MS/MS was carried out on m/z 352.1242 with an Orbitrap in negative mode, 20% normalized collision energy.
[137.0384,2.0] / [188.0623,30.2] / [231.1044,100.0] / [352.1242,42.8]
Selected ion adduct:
[M-H]-
Formula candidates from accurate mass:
C13H22F2N3O4P (-0.3 ppm), C15H20FN5O2S (-2.0 ppm), C16H26Cl2FNO2 (-2.8 ppm), C15H17F6N3 (-3.4 ppm), C13H19F4N5S (+4.9 ppm); 34 CHNOPSFCl formulas within 5 ppm
Formula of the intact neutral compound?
C15H20FN5O2S
Functional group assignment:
sulfonamide, benzene ring, piperazine, pyrimidine, aryl fluoride
Suggested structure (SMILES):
n1cnc(N2CCN(S(=O)(=O)NC(C)C)CC2)c2cccc(F)c12
